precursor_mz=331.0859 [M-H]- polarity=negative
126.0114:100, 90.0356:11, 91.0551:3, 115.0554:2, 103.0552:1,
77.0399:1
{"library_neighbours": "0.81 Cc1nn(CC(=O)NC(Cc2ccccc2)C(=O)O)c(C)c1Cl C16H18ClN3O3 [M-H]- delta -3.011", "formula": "C17H17ClN2O3", "fragments": "126.0114 C6H5ClN-, 91.0551 C7H7-, 90.0356 C6H4N-", "smiles": "O=C(Nc1cccc(Cl)c1)C(=O)NC(CO)Cc1ccccc1", "instrument": "Bruker timsTOF Pro 2", "collision_energy": "60 eV", "ccs": "181.3"}
